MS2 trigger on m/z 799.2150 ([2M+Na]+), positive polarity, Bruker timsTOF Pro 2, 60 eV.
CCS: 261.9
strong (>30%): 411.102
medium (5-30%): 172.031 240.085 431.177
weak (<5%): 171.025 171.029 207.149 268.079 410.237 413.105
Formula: C16H24N2O5S2
Groups: carboxylic acid; amide; sulfonamide; piperidine; thiophene
Smiles: Cc1csc(C(=O)O)c1S(=O)(=O)NC1CCN(C(=O)C(C)(C)C)CC1
